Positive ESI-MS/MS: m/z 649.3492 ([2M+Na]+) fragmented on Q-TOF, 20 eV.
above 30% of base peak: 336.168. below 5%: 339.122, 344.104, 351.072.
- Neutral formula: C18H23N3O2
- Equivalents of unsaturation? 9
